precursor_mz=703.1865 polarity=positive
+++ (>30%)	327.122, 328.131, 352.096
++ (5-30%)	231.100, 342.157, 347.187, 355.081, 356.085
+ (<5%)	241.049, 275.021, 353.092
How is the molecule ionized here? [2M+H]+. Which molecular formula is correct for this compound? C15H17N3O5S. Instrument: Bruker timsTOF Pro 2. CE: 20 eV. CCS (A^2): 258.6.
